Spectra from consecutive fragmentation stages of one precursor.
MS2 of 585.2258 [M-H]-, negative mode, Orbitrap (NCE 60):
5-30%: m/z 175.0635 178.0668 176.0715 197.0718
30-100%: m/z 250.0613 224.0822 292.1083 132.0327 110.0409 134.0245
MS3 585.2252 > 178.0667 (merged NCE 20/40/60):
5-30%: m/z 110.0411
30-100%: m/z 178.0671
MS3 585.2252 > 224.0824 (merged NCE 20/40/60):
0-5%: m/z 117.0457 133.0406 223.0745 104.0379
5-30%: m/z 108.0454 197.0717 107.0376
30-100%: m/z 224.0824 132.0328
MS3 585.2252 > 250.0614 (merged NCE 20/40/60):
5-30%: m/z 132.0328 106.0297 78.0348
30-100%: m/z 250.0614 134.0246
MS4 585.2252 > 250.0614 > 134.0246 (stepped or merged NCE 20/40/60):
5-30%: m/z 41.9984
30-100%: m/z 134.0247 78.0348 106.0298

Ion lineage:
C31H30FN6O5- -(C18H20FN3O4)-> C13H10N3O-
C31H30FN6O5- -(C17H22FN3O3)-> C14H8N3O2- -(C7H4N2)-> C7H4NO2-
1. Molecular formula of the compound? C31H31FN6O5
2. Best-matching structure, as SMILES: O=C(NCCN1CCOCC1)c1cc2c(Oc3ccc(NC(=O)C4(C(=O)Nc5ccc(F)cc5)CC4)cc3)ccnc2[nH]1
3. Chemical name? Tyrosine kinase inhibitor
